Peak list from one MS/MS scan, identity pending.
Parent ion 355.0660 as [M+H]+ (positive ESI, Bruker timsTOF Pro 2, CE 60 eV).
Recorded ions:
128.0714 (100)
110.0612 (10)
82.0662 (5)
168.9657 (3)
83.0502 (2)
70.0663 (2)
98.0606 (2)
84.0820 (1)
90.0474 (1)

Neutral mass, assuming [M+H]+: 355.0660 - 1.0073 = 354.0587 Da.
Allowing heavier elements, C15H19BrN2O3 fits at +2.3 ppm (RDBE 7).
The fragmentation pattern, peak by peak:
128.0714 C6H10NO2+, loss of C9H10BrNO
110.0612 C6H8NO+, loss of C9H12BrNO2
82.0662 C5H8N+, loss of C10H12BrNO3
Pieces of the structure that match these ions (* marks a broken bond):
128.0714 *CN1CCC(C(=O)O)C1
82.0662 *CN1CCC(*)C1
Record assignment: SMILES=CN(Cc1ccccc1Br)C(=O)CN1CCC(C(=O)O)C1; formula=C15H19BrN2O3
